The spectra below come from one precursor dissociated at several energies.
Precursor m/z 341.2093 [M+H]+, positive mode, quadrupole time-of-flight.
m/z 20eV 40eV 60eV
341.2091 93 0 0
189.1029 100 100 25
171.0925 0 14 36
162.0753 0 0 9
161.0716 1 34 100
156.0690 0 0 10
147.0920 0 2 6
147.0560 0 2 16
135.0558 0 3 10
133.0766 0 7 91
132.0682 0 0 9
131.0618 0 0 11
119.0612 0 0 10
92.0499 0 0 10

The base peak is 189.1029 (C11H13N2O+) when the collision energy is low and 161.0716 (C9H9N2O+) when it is high.
Fragments	189.1029 C11H13N2O+; 171.0925 C11H11N2+; 161.0716 C9H9N2O+; 156.0690 C10H8N2+; 147.0560 C8H7N2O+; 133.0766 C8H9N2+; 131.0618 C8H7N2+; 119.0612 C7H7N2+
Formula	C18H24N6O
Smiles	O=C(c1cccnc1N1CCCCC1)N1CCCC(n2ccnn2)C1
Name	2-(piperidin-1-yl)-3-[3-(1H-1,2,3-triazol-1-yl)piperidine-1-carbonyl]pyridine
